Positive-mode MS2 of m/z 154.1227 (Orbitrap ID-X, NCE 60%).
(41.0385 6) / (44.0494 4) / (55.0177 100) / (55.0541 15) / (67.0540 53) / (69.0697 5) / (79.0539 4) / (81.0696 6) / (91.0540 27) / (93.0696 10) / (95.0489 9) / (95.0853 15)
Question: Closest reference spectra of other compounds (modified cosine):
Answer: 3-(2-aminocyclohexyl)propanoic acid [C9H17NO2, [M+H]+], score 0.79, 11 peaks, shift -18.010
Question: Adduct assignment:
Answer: [M+H-H2O]+
Question: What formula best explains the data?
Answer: C9H17NO2
Question: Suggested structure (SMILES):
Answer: NCC1(CC(=O)O)CCCCC1
Question: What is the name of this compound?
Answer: gabapentin
